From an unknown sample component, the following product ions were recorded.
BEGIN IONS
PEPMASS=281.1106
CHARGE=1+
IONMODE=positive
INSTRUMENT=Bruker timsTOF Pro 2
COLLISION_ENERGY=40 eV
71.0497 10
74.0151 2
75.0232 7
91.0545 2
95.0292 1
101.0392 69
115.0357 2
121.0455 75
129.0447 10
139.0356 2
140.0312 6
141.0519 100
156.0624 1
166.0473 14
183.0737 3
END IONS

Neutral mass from [M+H]+: 281.1106 - 1.0073 = 280.1033 Da.
For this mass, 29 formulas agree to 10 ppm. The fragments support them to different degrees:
C14H14F2N2O2 +3.5 ppm, 100%
C7H11F3N8O +9.0 ppm, 95%
C13H16N2O5 -9.3 ppm, 66%
C14H14F2N2O2 accounts for the largest share of fragment intensity and is selected (+3.5 ppm, RDBE 8).
Interpretation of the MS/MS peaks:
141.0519 C8H7F2+, loss of C6H8N2O2
75.0232 C6H3+, loss of C8H12F2N2O2
71.0497 C4H7O+, loss of C10H8F2N2O
Compound: C(C)(c1noc(C2CCCO2)n1)c1c(F)cccc1F; Formula: C14H14F2N2O2
